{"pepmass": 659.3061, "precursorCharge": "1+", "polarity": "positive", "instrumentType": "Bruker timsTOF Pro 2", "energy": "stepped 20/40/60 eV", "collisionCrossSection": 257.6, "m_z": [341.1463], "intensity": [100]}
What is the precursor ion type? [2M+Na]+
Molecular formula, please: C17H22N2O4
